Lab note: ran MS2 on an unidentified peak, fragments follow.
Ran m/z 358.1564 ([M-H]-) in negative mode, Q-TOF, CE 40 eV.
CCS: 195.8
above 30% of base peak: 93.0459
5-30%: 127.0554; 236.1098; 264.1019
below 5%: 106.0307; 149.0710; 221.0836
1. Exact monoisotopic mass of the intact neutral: 359.1634
2. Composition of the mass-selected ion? C22H20N3O2-
3. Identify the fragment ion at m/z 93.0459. C5H5N2-
4. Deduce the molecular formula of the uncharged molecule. C22H21N3O2
5. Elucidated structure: O=C(Nc1ccccn1)C1CCCN(C(=O)c2cccc3ccccc23)C1
